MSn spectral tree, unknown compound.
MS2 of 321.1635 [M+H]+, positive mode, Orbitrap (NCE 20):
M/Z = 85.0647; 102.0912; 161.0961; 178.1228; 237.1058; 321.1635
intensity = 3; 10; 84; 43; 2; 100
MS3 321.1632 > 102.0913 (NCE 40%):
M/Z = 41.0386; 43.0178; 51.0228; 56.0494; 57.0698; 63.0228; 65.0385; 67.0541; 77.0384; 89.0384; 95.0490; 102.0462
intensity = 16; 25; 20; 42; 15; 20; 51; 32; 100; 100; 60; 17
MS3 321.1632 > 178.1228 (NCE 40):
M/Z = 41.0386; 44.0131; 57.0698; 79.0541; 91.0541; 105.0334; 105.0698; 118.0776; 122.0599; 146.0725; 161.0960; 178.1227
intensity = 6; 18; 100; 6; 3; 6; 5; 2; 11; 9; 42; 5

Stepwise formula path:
C17H25N2O2S+ -(C12H13NOS)-> C5H12NO+
C17H25N2O2S+ -(C6H9NOS)-> C11H16NO+
Question: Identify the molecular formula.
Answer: C17H24N2O2S
Question: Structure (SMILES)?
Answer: CC(C)(C)c1ccc(C(=O)NC(=S)NCC2CCCO2)cc1
